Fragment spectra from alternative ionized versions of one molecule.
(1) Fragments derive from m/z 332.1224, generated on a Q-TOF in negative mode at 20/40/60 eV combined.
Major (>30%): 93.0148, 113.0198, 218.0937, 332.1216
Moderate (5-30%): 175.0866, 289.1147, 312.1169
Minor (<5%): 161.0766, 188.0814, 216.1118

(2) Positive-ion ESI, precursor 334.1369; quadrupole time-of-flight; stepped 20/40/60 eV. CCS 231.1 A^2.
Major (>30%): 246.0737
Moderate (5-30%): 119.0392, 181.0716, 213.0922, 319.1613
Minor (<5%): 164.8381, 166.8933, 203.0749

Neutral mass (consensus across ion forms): 333.1297 from 332.1224 as [M-H]-, 333.1296 from 334.1369 as [M+H]+
Which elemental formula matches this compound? C17H17F2N3O2. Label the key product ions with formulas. from the [M+H]+ precursor, 246.0737 C14H10F2NO+. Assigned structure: CN(CC(N)=O)C(=O)c1cccc(NCc2cc(F)ccc2F)c1.
